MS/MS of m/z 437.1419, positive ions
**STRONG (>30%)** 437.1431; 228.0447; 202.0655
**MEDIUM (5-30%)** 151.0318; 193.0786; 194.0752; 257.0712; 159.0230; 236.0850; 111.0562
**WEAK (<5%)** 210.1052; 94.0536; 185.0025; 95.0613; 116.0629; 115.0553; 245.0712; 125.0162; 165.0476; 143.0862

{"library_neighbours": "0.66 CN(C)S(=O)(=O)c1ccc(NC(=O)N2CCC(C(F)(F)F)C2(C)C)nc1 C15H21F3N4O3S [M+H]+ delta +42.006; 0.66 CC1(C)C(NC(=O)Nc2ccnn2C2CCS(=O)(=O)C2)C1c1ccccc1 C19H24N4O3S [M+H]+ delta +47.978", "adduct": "[M+H]+", "formula": "C20H25ClN4O3S", "rdbe": "10", "smiles": "CN(C)S(=O)(=O)c1ccc(NC(=O)N2CCC(c3cccc(Cl)c3)C2(C)C)nc1", "instrument": "Bruker timsTOF Pro 2", "collision_energy": "20/40/60 eV combined", "ccs": "213.7"}
